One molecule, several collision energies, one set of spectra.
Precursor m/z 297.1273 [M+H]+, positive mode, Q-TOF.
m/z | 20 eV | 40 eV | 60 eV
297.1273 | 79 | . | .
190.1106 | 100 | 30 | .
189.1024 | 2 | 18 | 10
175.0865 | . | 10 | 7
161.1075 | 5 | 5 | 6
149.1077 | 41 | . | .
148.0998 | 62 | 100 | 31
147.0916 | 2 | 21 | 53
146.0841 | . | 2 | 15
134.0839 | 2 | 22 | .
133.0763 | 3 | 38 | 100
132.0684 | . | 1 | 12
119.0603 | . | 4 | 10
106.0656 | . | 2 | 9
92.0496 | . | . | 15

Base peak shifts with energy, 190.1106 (C11H14N2O+) first, then 133.0763 (C8H9N2+) at the top of the ramp.
Fragments: 190.1106 C11H14N2O+, 189.1024 C11H13N2O+, 149.1077 C9H13N2+, 148.0998 C9H12N2+, 147.0916 C9H11N2+, 146.0841 C9H10N2+, 134.0839 C8H10N2+, 133.0763 C8H9N2+
Formula: C14H20N2O3S
Smiles: CCCS(=O)(=O)CC(=O)N1CCN(C)c2ccccc21
Name: 1-(4-methyl-1,2,3,4-tetrahydroquinoxalin-1-yl)-2-(propane-1-sulfonyl)ethan-1-one
